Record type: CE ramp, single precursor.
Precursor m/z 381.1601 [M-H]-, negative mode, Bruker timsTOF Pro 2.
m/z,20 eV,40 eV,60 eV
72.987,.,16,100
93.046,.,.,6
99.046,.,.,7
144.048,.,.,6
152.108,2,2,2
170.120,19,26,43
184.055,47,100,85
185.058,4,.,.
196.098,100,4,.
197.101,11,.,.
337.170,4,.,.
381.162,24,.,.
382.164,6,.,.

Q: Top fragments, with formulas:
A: 196.098 C10H14NO3-; 184.055 C7H10N3OS-; 170.120 C9H16NO2-
Q: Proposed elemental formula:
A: C17H26N4O4S
Q: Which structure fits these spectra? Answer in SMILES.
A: CC(NC(=O)Nc1nnc(C2CCOCC2)s1)C1CC(C(=O)O)C1(C)C
